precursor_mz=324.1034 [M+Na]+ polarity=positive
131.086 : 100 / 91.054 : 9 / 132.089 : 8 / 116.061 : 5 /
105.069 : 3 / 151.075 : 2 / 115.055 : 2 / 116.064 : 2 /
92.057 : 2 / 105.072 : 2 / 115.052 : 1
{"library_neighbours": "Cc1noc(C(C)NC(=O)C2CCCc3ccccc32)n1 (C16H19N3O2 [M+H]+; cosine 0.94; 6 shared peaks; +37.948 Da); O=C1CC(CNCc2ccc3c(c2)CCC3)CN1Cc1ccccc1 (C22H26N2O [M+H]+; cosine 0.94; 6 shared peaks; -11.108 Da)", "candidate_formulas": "C9H21ClFN5OS (+0.8 ppm), C17H19NO2S (+1.8 ppm), C7H17F2N7O2S (+3.1 ppm), C9H18ClF2N5O2 (+8.2 ppm); 37 CHNOPSFCl formulas within 10 ppm", "formula": "C17H19NO2S", "precursor_ion": "C17H19NNaO2S+", "fragments": "131.086 C10H11+, 116.061 C9H8+, 91.054 C7H7+", "diagnostic_ions": "91.054 = benzyl/tropylium", "smiles": "c1(C)ccc(S(=O)(=O)NC2CCc3cc(C)ccc32)cc1", "name": "4-methyl-N-(5-methyl-2,3-dihydro-1H-inden-1-yl)benzene-1-sulfonamide", "instrument": "Bruker timsTOF Pro 2", "collision_energy": "40 eV", "ccs": "173.6"}
